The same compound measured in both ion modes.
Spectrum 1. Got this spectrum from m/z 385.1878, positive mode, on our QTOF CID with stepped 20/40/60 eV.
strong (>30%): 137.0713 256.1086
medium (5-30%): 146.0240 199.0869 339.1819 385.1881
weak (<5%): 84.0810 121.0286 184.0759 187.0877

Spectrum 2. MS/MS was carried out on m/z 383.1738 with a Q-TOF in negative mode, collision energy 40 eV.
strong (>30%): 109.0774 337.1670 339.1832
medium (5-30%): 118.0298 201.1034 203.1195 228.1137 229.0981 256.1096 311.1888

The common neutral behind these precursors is 384.1805 from 385.1878 as [M+H]+, 384.1811 from 383.1738 as [M-H]-.
{"formula": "C20H24N4O4", "fragments": "from the [M-H]- precursor, 339.1832 C19H23N4O2-; 337.1670 C19H21N4O2-; 311.1888 C18H23N4O-; 203.1195 C12H15N2O-; 109.0774 C6H9N2-", "smiles": "Cc1nn(C)c(C)c1C(=O)Nc1cccc(C(=O)N2CCCCC2C(=O)O)c1", "name": "1-[3-(1,3,5-trimethyl-1H-pyrazole-4-amido)benzoyl]piperidine-2-carboxylic acid"}
